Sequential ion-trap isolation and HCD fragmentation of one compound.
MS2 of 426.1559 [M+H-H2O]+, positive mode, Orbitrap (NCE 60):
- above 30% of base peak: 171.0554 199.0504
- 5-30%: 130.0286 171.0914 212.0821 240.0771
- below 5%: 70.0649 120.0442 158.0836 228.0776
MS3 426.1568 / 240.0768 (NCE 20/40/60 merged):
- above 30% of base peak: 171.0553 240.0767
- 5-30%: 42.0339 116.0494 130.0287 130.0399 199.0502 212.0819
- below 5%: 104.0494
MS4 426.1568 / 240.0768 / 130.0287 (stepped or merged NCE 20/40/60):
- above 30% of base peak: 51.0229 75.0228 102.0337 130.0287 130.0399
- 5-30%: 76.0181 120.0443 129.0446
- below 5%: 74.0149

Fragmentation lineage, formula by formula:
C24H20N5O3+, minus C11H10N2O gives C13H10N3O2+, minus C5H6N2O gives C8H4NO+
FORMULA: C24H21N5O4
NP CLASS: Alkaloids / Anthranilic acid alkaloids
SMILES: C12OC3(CC(C(=O)N1C)n1c2nc2ccccc2c1=O)c1ccccc1N1C(=O)C(C)NC13
NAME: Cottoquinazoline F
REPORTED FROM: Aspergillus fischeri
